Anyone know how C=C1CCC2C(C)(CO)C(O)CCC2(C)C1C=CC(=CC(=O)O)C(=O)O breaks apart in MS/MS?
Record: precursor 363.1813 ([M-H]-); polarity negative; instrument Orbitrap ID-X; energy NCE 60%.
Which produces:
41.0029 24
43.0186 16
57.0342 100
59.0135 12
69.0342 27
71.0135 13
83.0499 93
97.0655 15
119.0863 11
123.0812 12
157.1019 12
209.1327 22
